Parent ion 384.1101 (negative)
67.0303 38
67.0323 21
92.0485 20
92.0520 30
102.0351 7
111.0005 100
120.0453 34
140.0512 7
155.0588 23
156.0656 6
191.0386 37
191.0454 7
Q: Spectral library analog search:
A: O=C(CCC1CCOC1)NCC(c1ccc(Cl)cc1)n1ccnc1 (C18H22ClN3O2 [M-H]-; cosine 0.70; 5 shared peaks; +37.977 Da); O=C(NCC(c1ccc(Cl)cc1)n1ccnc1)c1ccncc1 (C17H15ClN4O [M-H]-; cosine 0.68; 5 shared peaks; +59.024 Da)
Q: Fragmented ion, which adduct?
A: [M-H]-
Q: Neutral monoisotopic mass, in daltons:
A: 385.1169
Q: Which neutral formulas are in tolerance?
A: C18H19ClF3N3O (+1.3 ppm), C15H29Cl2N3S2 (-1.6 ppm), C12H23F4NO6S (-2.2 ppm), C10H23ClF3N5O3S (+3.0 ppm), C17H24Cl2F3NO (-3.4 ppm); 126 CHNOPSFCl formulas within 10 ppm
Q: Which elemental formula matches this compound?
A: C18H19ClF3N3O
Q: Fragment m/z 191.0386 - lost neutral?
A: C8H10F3NO
Q: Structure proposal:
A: O=C(NCC(c1ccc(Cl)cc1)n1ccnc1)C1CCCC1C(F)(F)F
Q: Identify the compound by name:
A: rac-(1R,2R)-N-[2-(4-chlorophenyl)-2-(1H-imidazol-1-yl)ethyl]-2-(trifluoromethyl)cyclopentane-1-carboxamide
Q: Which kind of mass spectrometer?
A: Bruker timsTOF Pro 2
Q: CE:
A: 60 eV
Q: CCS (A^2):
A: 186.0
